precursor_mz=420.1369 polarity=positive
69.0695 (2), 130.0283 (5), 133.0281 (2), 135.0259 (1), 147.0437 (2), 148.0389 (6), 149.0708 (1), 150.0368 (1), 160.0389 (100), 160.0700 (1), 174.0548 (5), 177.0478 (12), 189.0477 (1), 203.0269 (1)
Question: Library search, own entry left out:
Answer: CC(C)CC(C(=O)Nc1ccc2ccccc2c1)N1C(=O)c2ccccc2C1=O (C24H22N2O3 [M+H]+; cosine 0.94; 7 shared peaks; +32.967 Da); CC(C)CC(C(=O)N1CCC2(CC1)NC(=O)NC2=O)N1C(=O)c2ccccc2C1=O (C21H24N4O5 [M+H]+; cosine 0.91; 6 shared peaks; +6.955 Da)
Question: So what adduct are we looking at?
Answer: [M+H]+
Question: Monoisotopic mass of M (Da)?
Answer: 419.1304
Question: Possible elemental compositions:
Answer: C11H21F3N7O5P (+0.6 ppm), C23H21N3O3S (-1.8 ppm), C12H26N3O11P (-2.1 ppm), C17H23ClF5NO3 (+2.3 ppm), C15H20ClF6N5 (-3.6 ppm); 93 CHNOPSFCl formulas within 5 ppm
Question: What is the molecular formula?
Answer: C23H21N3O3S
Question: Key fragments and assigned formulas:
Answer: 177.0478 C9H9N2S+, 160.0389 C9H6NO2+, 148.0389 C8H6NO2+
Question: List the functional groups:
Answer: amide, imide, benzene ring, thiazole
Question: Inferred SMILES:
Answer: CC(C)CC(C(=O)Nc1nc(-c2ccccc2)cs1)N1C(=O)c2ccccc2C1=O
Question: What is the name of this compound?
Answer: 2-(1,3-dioxo-1,3-dihydro-2H-isoindol-2-yl)-4-methyl-N-(4-phenyl-1,3-thiazol-2-yl)pentanamide
Question: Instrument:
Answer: Orbitrap ID-X
Question: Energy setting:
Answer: NCE 60
